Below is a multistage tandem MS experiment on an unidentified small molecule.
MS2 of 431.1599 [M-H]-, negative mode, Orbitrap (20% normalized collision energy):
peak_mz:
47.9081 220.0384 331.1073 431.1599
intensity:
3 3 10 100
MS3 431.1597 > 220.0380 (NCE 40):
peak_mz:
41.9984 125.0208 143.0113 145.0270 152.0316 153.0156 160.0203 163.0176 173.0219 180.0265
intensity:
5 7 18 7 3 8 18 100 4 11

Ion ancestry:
C20H23F4N2O4- -(C8H18FNO4)-> C12H5F3N-
Q: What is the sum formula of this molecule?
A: C20H24F4N2O4
Q: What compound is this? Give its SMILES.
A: CC(C)(C)OC(=O)N1CCC(C(=O)NCC(=O)c2ccc(F)c(C(F)(F)F)c2)CC1
